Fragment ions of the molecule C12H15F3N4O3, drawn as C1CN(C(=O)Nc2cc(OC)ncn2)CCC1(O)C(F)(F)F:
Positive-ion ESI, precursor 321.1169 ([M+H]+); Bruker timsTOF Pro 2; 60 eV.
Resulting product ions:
111.0195 999
152.0461 374
115.0359 314
132.0625 231
77.0208 139
95.0297 131
103.0360 110
152.0692 102
85.0454 95
68.0145 70
69.0095 64
112.0564 57
83.0304 50
135.0426 48
125.0217 37
170.0795 34
CCS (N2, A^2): 168.9
